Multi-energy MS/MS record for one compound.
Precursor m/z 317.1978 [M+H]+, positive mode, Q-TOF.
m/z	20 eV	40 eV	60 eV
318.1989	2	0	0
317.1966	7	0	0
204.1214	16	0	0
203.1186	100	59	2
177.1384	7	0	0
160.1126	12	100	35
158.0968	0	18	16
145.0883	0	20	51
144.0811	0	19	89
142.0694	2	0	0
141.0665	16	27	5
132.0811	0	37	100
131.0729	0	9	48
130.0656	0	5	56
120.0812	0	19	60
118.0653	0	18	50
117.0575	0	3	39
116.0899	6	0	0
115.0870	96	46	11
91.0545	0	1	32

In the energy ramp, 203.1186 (C12H15N2O+) starts as the base peak and 132.0811 (C9H10N+) ends as it.
Fragments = 203.1186 C12H15N2O+, 160.1126 C11H14N+, 158.0968 C11H12N+, 145.0883 C10H11N+, 144.0811 C10H10N+, 141.0665 C6H9N2O2+, 132.0811 C9H10N+, 131.0729 C9H9N+
Formula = C17H24N4O2
Smiles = c12ccccc1N(C)CCC2CNC(=O)N1CC(NC(C)=O)C1
Name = 3-acetamido-N-[(1-methyl-1,2,3,4-tetrahydroquinolin-4-yl)methyl]azetidine-1-carboxamide
